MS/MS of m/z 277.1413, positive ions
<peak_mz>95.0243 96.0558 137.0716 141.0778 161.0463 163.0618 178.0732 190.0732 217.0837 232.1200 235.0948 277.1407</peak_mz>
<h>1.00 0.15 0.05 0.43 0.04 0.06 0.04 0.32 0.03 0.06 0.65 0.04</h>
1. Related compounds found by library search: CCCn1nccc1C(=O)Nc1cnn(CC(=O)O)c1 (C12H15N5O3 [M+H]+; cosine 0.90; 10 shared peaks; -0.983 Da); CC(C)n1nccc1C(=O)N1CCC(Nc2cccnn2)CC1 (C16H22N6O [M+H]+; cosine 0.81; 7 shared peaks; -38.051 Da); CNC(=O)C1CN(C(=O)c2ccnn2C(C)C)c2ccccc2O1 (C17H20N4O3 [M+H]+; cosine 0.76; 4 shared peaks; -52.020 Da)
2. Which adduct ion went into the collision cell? [M+H]+
3. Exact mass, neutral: 276.1335
4. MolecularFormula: C12H16N6O2
5. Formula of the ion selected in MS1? C12H17N6O2+
6. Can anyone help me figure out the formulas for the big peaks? 235.0948 C9H11N6O2+; 141.0778 C5H9N4O+; 95.0243 C4H3N2O+
7. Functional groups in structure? amide; pyrazole
8. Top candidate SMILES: CC(C)n1nccc1C(=O)Nc1cnn(CC(N)=O)c1
9. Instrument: Bruker timsTOF Pro 2
10. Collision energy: stepped 20/40/60 eV
11. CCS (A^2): 159.1
